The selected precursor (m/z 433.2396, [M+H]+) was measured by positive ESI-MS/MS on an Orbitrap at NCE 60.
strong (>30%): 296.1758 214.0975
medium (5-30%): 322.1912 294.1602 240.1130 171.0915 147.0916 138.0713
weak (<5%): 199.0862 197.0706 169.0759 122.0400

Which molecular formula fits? C26H29FN4O. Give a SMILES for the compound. O=C(NC1CCCCC1)c1ccc2ccnc(N3CCN(c4ccccc4F)CC3)c2c1.
